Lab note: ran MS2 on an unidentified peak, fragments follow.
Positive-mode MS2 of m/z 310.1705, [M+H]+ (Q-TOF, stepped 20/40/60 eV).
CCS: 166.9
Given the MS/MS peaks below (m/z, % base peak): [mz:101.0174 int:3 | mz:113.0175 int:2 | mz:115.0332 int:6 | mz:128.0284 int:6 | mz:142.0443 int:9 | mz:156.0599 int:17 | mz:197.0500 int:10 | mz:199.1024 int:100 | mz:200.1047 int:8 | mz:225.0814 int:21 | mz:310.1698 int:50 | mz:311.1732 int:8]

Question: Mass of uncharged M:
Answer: 309.1623
Question: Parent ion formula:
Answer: C14H24N5OS+
Question: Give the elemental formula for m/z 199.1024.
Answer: C8H15N4S+
Question: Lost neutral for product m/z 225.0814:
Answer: C5H11N
Question: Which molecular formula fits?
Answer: C14H23N5OS
Question: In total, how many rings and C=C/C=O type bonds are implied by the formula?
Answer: 6
Question: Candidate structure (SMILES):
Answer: Cc1nsc(N2CCCN(C(=O)NCC3CCC3)CC2)n1
Question: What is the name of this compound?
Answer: N-(cyclobutylmethyl)-4-(3-methyl-1,2,4-thiadiazol-5-yl)-1,4-diazepane-1-carboxamide
